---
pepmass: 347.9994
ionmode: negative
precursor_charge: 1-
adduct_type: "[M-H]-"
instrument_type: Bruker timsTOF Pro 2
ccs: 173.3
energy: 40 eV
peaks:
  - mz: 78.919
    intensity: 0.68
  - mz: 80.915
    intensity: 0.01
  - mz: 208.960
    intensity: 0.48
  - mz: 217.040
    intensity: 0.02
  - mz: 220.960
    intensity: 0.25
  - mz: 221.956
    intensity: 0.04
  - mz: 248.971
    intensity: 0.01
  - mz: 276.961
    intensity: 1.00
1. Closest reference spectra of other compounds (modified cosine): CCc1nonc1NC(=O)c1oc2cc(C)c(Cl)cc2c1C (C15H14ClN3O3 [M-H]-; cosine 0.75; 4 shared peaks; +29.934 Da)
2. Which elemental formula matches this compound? C14H12BrN3O3
3. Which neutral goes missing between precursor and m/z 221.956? C5H6N2O2
4. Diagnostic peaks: 78.919 = bromide
5. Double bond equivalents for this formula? 10
6. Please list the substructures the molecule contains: amide, benzene ring, furan, aryl bromide
7. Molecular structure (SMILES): CCc1nonc1NC(=O)c1oc2ccc(Br)cc2c1C
